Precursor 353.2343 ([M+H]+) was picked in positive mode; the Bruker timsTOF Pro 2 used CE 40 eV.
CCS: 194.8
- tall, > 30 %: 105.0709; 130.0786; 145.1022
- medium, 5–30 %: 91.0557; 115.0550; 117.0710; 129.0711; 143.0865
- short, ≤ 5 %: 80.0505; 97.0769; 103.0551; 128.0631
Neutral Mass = 352.2263
Precursor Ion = C21H29N4O+
Fragments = 145.1022 C11H13+, 143.0865 C11H11+, 130.0786 C10H10+, 129.0711 C10H9+, 117.0710 C9H9+, 115.0550 C9H7+, 105.0709 C8H9+, 91.0557 C7H7+
Diagnostic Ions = 91.0557 = benzyl/tropylium
Formula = C21H28N4O
Rdbe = 10
Groups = amide; benzene ring
Smiles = C(C)(C)(C)n1cc(C(=O)N(C2CC2)C2CC(c3ccccc3C)C2)nn1
